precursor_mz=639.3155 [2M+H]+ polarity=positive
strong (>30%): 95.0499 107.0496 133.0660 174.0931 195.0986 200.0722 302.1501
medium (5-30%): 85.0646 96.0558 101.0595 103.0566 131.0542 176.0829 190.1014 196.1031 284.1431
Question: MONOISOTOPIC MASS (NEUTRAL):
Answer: 319.1532
Question: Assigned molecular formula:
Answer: C16H21N3O4
Question: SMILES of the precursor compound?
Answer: OCc1cccc(OCc2cn(CC3(O)CCCOC3)nn2)c1
Question: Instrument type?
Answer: Bruker timsTOF Pro 2
Question: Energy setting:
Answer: 60 eV
Question: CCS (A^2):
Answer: 242.6
